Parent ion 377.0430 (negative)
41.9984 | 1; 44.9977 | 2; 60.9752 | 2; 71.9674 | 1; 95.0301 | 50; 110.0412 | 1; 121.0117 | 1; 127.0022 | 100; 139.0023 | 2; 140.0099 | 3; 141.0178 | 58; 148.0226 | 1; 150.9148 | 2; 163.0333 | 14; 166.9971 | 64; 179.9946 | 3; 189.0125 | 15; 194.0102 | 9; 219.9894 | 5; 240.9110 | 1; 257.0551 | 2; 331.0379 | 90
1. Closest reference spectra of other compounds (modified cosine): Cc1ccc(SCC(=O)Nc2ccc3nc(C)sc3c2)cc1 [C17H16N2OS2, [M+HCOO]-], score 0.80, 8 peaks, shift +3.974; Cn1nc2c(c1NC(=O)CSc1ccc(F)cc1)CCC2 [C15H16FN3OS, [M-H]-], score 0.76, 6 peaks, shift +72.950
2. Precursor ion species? [M+HCOO]-
3. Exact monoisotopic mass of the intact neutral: 332.0453
4. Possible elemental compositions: C16H13FN2OS2 (-1.6 ppm), C12H13ClF4O4 (+2.9 ppm), C10H9F5N2O5 (+4.9 ppm); 57 CHNOPSFCl formulas within 5 ppm
5. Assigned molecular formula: C16H13FN2OS2
6. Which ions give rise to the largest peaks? 331.0379 C16H12FN2OS2-, 219.9894 C10H6NOS2-, 189.0125 C9H5N2OS-, 166.9971 C8H4FOS-, 163.0333 C8H7N2S-, 141.0178 C7H6FS-, 127.0022 C6H4FS-, 95.0301 C6H4F-
7. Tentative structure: Cc1nc2cc(NC(=O)CSc3ccc(F)cc3)ccc2s1
8. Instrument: Orbitrap ID-X, MSn scans merged into one pseudo-MS2
9. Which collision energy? merged NCE 15/20/40/60
